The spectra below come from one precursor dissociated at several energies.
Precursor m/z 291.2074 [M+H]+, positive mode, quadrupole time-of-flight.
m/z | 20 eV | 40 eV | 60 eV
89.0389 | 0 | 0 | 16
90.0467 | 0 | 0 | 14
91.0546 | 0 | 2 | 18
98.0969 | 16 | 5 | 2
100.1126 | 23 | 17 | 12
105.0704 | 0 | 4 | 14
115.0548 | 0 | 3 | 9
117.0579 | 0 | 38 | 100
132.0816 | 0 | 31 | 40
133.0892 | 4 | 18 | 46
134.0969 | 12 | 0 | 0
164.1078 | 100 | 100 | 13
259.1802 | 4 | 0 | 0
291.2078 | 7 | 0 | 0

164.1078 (C10H14NO+) is most intense at low collision energy but is overtaken by 117.0579 (C8H7N+) at high collision energy.
{"formula": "C17H26N2O2", "smiles": "C1CC(C)CCN1C(=O)C(C)Nc1cccc(COC)c1"}
